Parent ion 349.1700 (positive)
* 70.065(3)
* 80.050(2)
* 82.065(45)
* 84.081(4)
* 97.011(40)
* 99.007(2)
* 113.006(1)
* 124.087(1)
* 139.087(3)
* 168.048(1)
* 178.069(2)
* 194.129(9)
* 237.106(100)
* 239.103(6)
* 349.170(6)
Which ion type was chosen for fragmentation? [M+H]+. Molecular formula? C17H24N4O2S. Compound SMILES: CC(C)c1nc(C2CCCN2CC(=O)N(C)Cc2ccsc2)no1. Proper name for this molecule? N-methyl-2-{2-[5-(propan-2-yl)-1,2,4-oxadiazol-3-yl]pyrrolidin-1-yl}-N-[(thiophen-3-yl)methyl]acetamide. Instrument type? Bruker timsTOF Pro 2. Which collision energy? 20/40/60 eV combined. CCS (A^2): 183.9.
